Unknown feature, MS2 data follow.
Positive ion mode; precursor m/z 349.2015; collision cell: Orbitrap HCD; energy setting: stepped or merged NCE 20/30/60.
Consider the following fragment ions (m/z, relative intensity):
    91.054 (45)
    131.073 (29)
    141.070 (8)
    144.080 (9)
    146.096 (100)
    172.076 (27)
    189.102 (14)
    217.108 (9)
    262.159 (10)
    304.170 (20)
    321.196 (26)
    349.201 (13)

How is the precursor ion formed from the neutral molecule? [M+H]+. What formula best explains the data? C21H24N4O. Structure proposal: Cc1ccc(-n2cc(C(=O)NC(C)CCc3ccccc3)nn2)cc1C.
